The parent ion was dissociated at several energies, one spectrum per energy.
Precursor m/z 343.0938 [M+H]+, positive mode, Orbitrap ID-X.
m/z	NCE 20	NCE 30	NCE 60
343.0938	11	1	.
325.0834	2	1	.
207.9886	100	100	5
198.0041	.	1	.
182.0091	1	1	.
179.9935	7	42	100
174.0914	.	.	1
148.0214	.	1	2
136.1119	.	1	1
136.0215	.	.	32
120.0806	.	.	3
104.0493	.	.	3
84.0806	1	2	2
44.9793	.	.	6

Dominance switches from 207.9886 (C9H6NOS2+) to 179.9935 (C8H6NS2+) across the collision energy range.
1. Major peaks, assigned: 207.9886 C9H6NOS2+; 179.9935 C8H6NS2+; 136.0215 C7H6NS+
2. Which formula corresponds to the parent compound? C18H18N2OS2
3. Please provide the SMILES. c1cc(C)c(NC(=O)CSc2nc3ccccc3s2)c(CC)c1
